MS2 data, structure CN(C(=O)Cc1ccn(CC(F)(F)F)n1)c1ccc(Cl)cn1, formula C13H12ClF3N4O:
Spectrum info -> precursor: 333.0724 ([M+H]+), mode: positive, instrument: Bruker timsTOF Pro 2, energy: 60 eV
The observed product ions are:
    80.050;8
    81.045;3
    83.011;12
    93.045;10
    94.053;21
    101.003;13
    107.061;8
    108.069;10
    110.022;24
    111.995;11
    116.030;3
    123.031;8
    128.014;70
    141.022;13
    143.037;66
    163.048;100
